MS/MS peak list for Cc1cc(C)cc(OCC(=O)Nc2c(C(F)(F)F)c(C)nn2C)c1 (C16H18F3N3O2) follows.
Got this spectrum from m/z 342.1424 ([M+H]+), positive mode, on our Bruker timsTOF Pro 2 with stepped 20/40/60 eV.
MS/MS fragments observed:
+++ [> 30 %]: 105.0704 [C8H9+]	135.0809 [C9H11O+]	160.0685 [C6H8F2N3+]	172.0686 [C7H8F2N3+]	178.0592 [C6H7F3N3+]	180.0742 [C6H9F3N3+]	192.0748 [C7H9F3N3+]	200.0633 [C8H8F2N3O+]	282.1242 [C16H16N3O2+]	342.1429 [C16H19F3N3O2+]
++ [5–30 %]: 163.0482 [C6H6F3N2+]	322.1364 [C16H18F2N3O2+]
CCS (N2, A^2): 181.5
